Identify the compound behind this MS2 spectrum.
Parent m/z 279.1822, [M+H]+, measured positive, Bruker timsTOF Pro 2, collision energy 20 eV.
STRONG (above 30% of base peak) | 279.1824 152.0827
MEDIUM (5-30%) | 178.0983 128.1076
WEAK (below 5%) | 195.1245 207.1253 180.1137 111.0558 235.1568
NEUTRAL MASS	278.1743
PRECURSOR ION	C14H23N4O2+
FORMULA	C14H22N4O2
SMILES	n1cnc(N2CCN(C3CCOCC3)CC2)cc1OC
